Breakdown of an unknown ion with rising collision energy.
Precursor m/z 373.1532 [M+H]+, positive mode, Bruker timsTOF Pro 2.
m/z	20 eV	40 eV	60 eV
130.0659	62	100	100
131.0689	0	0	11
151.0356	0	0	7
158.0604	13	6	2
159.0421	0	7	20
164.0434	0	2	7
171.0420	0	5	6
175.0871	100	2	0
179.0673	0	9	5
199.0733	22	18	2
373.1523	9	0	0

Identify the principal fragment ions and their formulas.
199.0733 C11H10F3+, 175.0871 C10H11N2O+, 159.0421 C8H6F3+, 158.0604 C10H8NO+
Neutral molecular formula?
C21H19F3N2O
Which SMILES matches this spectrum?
O=C(Cc1c[nH]c2ccccc12)NC1(c2cccc(C(F)(F)F)c2)CCC1
Putative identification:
2-(1H-indol-3-yl)-N-{1-[3-(trifluoromethyl)phenyl]cyclobutyl}acetamide
